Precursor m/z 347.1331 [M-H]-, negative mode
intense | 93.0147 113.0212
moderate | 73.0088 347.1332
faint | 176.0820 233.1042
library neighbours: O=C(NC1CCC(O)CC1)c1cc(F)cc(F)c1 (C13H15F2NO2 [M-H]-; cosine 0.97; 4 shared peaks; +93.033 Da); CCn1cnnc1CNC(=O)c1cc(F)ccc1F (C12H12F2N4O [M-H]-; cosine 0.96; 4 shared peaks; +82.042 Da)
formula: C17H18F2N4O2
rdbe: 10
smiles: c1ccc(F)c(C(=O)NC2CCC(=O)N(C)C2c2ccnn2C)c1F
instrument: Bruker timsTOF Pro 2
collision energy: 20/40/60 eV combined
ccs: 179.1
